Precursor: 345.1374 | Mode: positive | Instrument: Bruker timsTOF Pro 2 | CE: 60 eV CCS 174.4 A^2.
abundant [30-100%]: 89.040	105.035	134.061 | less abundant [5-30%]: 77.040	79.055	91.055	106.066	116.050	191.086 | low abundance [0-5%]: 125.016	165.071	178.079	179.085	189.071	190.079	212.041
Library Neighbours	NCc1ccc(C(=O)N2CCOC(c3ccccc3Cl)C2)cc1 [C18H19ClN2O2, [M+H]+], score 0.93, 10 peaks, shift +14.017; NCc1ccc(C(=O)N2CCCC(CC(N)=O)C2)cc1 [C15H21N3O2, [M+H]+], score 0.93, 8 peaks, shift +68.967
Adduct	[M+H]+
Formula	C19H21ClN2O2
Fragments	134.061 C8H8NO+, 105.035 C7H5O+, 89.040 C7H5+
Groups	amide, primary amine, benzene ring, morpholine, aryl chloride
Smiles	CC1COC(c2ccccc2Cl)CN1C(=O)c1ccc(CN)cc1
